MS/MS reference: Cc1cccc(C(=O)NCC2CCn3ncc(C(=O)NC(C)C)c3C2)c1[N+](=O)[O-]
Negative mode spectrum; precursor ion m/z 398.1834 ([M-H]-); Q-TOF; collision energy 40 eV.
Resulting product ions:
106.043 100 C5H4N3-; 107.038 3; 136.037 8; 136.042 6 C7H6NO2-; 136.045 3; 261.136 7 C13H17N4O2-
